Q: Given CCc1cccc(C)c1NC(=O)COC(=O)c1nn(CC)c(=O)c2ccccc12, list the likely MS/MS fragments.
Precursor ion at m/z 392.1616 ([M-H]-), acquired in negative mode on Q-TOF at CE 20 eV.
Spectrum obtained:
102.0345;0.10
173.0718;0.93
217.0618;1.00
392.1637;0.12
